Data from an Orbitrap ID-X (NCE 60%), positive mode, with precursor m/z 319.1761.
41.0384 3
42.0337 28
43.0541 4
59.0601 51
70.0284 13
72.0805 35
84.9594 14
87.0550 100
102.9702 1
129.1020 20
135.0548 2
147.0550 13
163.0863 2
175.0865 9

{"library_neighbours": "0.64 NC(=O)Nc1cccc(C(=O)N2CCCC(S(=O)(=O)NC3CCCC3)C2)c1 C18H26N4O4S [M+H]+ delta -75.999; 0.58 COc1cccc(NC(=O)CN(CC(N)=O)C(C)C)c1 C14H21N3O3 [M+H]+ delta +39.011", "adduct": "[M+H]+", "candidate_formulas": "C16H30O2S2 (+0.3 ppm), C16H22N4O3 (-1.2 ppm), C10H23N8O2P (+2.1 ppm), C11H22F4N4O2 (+2.9 ppm), C13H23FN4O4 (-4.7 ppm); 15 CHNOPSFCl formulas within 5 ppm", "formula": "C16H22N4O3", "smiles": "CCOc1ccc(-c2noc(CN(CC(N)=O)C(C)C)n2)cc1"}
